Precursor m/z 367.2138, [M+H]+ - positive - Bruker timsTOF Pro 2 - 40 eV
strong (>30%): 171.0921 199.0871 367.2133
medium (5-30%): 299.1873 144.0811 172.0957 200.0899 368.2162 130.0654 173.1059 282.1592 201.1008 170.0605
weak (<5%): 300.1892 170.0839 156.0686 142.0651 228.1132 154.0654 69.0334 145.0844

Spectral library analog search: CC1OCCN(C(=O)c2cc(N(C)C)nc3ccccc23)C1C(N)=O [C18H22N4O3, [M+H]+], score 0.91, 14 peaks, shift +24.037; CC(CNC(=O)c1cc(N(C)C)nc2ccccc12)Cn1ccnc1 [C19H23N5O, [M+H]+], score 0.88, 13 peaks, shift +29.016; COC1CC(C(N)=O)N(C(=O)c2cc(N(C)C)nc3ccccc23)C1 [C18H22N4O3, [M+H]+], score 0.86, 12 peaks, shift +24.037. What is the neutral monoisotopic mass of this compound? 366.2056. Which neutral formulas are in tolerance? C21H26N4O2 (+2.6 ppm), C14H23FN10O (+6.8 ppm), C11H30N10S2 (-8.5 ppm); 41 CHNOPSFCl formulas within 10 ppm. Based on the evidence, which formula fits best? C21H26N4O2. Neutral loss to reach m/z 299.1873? C4H4O. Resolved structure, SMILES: CN(C)c1cc(C(=O)N2CCC(NC(=O)C3CC3)CC2)c2ccccc2n1. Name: N-{1-[2-(dimethylamino)quinoline-4-carbonyl]piperidin-4-yl}cyclopropanecarboxamide.
